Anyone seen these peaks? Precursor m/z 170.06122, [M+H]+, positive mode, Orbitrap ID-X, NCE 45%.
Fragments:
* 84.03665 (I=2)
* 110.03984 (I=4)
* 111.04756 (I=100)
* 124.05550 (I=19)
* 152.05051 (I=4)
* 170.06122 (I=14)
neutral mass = 169.0539
fragments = 152.05051 C8H7FNO+; 124.05550 C7H7FN+; 111.04756 C6H6FN+; 110.03984 C6H5FN+
formula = C8H8FNO2
rdbe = 5
groups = carboxylic acid; pyridine; aryl fluoride
smiles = O=C(O)CCc1cncc(F)c1
